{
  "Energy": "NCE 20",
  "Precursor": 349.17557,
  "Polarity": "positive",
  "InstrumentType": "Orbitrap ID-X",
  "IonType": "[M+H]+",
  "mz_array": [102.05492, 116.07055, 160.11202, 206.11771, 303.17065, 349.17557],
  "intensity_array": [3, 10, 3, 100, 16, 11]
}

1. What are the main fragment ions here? 303.17065 C17H23N2O3+, 206.11771 C12H16NO2+, 160.11202 C11H14N+, 116.07055 C5H10NO2+, 102.05492 C4H8NO2+
2. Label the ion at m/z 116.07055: C5H10NO2+
3. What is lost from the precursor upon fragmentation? CH2O2 (formic acid (or H2O + CO)) to 303.17065
4. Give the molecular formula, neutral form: C18H24N2O5
5. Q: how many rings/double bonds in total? 8
6. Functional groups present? carboxylic acid, amide, secondary amine, benzene ring, pyrrolidine
7. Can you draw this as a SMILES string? CC(NC(CCc1ccccc1)C(=O)O)C(=O)N1CCCC1C(=O)O
8. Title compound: Enalaprilat
